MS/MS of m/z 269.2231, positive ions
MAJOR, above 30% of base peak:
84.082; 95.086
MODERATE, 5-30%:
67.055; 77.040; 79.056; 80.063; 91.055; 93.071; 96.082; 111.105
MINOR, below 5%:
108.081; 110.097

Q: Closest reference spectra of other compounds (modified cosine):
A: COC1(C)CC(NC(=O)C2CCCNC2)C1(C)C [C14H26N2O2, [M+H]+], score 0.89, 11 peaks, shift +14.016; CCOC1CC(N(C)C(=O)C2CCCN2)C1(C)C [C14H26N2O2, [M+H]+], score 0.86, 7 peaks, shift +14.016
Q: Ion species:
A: [M+H]+
Q: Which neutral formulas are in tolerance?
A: C15H28N2O2 (+2.8 ppm), C8H25FN8O (+8.5 ppm)
Q: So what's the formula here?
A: C15H28N2O2
Q: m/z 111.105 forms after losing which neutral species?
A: C8H16NO2
Q: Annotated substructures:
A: amide; methoxy; secondary amine; piperidine
Q: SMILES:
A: COC1(C)CC(N(C)C(=O)C2CCCNC2)C1(C)C
Q: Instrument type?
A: Bruker timsTOF Pro 2
Q: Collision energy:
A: 60 eV
Q: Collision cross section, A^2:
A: 168.8
